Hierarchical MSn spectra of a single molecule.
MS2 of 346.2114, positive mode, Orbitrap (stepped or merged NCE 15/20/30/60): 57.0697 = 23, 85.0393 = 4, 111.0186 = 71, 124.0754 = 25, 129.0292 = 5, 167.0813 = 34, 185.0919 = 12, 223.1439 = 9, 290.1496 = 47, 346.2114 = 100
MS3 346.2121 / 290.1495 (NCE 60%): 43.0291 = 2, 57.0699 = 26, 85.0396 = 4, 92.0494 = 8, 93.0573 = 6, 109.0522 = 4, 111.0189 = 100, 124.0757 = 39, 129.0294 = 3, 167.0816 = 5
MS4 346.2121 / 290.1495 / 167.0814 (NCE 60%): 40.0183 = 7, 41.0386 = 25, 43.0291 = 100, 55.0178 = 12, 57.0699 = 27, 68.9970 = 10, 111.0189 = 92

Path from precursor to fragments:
C19H28N3O3+, minus C4H8 gives C15H20N3O3+, minus C7H9NO gives C8H11N2O2+
What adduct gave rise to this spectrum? [M+H]+
Composition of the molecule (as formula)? C19H27N3O3
Proposed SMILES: COc1cccc(NC(=O)c2cn(CC(C)C)nc2OCC(C)C)c1
